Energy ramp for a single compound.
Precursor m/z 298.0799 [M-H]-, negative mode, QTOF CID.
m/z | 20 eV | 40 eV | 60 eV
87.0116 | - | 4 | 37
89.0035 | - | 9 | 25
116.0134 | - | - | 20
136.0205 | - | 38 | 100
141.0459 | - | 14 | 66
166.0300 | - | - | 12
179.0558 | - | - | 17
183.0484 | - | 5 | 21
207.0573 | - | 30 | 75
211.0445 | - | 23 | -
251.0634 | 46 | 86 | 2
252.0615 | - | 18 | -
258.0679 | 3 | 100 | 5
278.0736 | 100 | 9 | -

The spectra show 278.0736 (C16H9FN3O-) as the strongest signal at low energy, with 136.0205 (C7H3FNO-) taking its place at high energy.
Question: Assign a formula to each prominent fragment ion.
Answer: 278.0736 C16H9FN3O-; 258.0679 C16H8N3O-; 211.0445 C13H6FNO-; 183.0484 C12H6FN-; 141.0459 C9H5N2-; 136.0205 C7H3FNO-; 116.0134 C7H2NO-; 87.0116 C6HN-
Question: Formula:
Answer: C16H11F2N3O
Question: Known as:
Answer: N-(2,4-difluorophenyl)-3-(1H-pyrazol-1-yl)benzamide
Question: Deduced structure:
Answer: O=C(Nc1ccc(F)cc1F)c1cccc(-n2cccn2)c1
